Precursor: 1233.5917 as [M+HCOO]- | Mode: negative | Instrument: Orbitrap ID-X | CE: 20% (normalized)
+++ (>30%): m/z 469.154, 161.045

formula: C58H92O25
fragments: 469.154 C18H29O14-; 161.045 C6H9O5-
class: Lipids and lipid-like molecules > Prenol lipids
smiles: C=C1CCC2(C(=O)OC3OC(COC4OC(CO)C(OC5OC(C)C(O)C(O)C5O)C(O)C4O)C(O)C(O)C3O)CCC3(C)C(=CCC4C5(C)CCC(OC6OCC(O)C(O)C6OC6OC(C)C(O)C(O)C6O)C(C)(C)C5CCC43C)C2C1
name: ciwujianoside B
main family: Araliaceae
